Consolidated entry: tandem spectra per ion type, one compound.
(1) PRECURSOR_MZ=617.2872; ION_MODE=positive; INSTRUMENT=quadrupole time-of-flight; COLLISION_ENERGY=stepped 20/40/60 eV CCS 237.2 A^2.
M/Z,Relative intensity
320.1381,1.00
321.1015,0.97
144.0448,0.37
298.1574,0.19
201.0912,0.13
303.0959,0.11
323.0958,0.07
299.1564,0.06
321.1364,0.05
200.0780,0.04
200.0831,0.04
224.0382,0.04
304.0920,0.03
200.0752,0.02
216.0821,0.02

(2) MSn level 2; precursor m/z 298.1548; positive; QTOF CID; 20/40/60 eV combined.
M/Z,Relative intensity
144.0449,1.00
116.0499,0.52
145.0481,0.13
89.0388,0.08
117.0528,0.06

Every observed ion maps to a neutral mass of 297.1490 from 617.2872 as [2M+Na]+; 297.1475 from 298.1548 as [M+H]+.
Q: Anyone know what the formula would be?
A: C17H19N3O2
Q: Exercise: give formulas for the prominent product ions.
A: from the [M+H]+ precursor, 144.0449 C9H6NO+; 116.0499 C8H6N+
Q: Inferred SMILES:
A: O=C1CCC(NC(=O)c2ccc3cc[nH]c3c2)C2(CCC2)N1
